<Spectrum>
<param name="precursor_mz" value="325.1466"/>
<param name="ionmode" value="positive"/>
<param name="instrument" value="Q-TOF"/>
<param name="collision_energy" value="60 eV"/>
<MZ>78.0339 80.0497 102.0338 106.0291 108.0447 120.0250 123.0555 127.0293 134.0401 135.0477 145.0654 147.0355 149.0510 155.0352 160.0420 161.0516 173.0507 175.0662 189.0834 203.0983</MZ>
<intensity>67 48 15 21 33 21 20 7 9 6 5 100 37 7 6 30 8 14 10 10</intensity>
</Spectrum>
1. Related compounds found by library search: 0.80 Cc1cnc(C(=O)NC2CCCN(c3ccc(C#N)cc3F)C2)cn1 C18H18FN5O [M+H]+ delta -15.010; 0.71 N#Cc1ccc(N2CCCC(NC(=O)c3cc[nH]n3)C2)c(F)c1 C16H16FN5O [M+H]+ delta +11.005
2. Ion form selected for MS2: [M+H]+
3. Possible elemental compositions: C15H18F2N4O2 (-1.4 ppm), C18H17FN4O (+2.1 ppm), C8H18F2N10S (-3.5 ppm); 44 CHNOPSFCl formulas within 10 ppm
4. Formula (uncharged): C18H17FN4O
5. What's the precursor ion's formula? C18H18FN4O+
6. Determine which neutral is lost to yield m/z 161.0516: C9H12N2O
7. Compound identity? N-[1-(4-cyano-2-fluorophenyl)piperidin-3-yl]pyridine-3-carboxamide
8. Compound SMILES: N#Cc1ccc(N2CCCC(NC(=O)c3cccnc3)C2)c(F)c1
